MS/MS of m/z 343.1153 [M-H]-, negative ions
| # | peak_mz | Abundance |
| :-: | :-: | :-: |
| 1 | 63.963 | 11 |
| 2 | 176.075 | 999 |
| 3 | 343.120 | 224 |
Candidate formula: C15H24N2O3S2
Formula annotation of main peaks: 176.075 C7H14NO2S-
Groups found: sulfone, urea, thiophene
Structure, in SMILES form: CC(Cc1cccs1)NC(=O)N1CCC(C)(C)S(=O)(=O)CC1
MS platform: Bruker timsTOF Pro 2
Collision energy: 20 eV
Collision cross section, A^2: 178.3
